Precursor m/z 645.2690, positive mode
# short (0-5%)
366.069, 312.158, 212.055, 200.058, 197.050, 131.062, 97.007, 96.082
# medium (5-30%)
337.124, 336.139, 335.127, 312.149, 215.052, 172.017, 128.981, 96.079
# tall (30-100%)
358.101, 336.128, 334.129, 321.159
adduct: [2M+Na]+
neutral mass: 311.1401
formula: C15H22ClN3O2
smiles: COCC1(C)CCN(C(=O)c2nc(C(C)C)ncc2Cl)C1
instrument: Bruker timsTOF Pro 2
collision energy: 60 eV
ccs: 254.0
